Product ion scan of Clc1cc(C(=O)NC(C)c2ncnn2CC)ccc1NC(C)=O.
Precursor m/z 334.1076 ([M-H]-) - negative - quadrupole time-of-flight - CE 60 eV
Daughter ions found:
67.0295 / 13 C3H3N2-, 69.0482 / 13, 90.0351 / 71, 94.0420 / 24, 108.0193 / 12, 125.0044 / 35, 125.0079 / 21, 126.0108 / 65 C6H5ClN-, 126.9961 / 7, 131.0380 / 19, 132.0464 / 100, 152.9953 / 9, 152.9992 / 9, 167.0135 / 99, 168.0099 / 11, 169.0190 / 12, 185.0323 / 7 C10H5N2O2-, 199.0511 / 21, 224.0356 / 10
Ion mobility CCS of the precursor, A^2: 185.6
